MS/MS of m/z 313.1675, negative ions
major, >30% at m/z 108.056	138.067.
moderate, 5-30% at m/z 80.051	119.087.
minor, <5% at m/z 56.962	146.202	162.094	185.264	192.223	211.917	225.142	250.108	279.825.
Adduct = [M-H]-
Neutral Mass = 314.1743
Formula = C17H22N4O2
Fragments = 138.067 C6H8N3O-; 119.087 C9H11-; 108.056 C5H6N3-
Smiles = c1(C2CCOC2)nnc(CNC(=O)c2ccc(C(C)C)cc2)[nH]1
Instrument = Bruker timsTOF Pro 2
Collision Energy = 60 eV
Ccs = 191.5
